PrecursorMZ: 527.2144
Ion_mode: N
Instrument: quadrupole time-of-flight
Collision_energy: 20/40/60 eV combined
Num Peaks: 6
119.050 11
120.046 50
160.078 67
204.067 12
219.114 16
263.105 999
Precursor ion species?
[2M-H]-
Neutral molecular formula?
C13H16N2O4
2D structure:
O=C(NC(C)(C)CC(N)=O)c1ccc(C(=O)O)cc1
